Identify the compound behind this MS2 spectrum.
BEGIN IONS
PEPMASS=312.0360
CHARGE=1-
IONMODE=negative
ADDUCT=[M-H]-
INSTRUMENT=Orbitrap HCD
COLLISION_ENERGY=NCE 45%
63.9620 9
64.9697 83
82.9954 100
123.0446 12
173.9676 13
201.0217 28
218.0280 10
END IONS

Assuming [M-H]-, what neutral mass results? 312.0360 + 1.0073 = 313.0433 Da.
Searched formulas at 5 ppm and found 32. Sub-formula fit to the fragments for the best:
C10H13F2NO6S +0.4 ppm, 100%
C8H16ClN5O2S2 -0.4 ppm, 100%
C13H15NO4S2 -3.1 ppm, 100%
C11H14F3NO2S2 +4.7 ppm, 100%
Tied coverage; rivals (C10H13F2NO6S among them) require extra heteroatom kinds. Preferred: C13H15NO4S2, -3.1 ppm, RDBE 7.
Subformula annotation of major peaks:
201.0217 C8H9O4S-, loss of C5H5NS
173.9676 C5H4NO2S2-, loss of C8H10O2
123.0446 C7H7O2-, loss of C6H7NO2S2
82.9954 C4H3S-, loss of C9H11NO4S
64.9697 HO2S-, loss of C13H13NO2S
We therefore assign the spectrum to c1cc(S(=O)(=O)NCc2cccs2)cc(OC)c1OC, a compound of formula C13H15NO4S2.
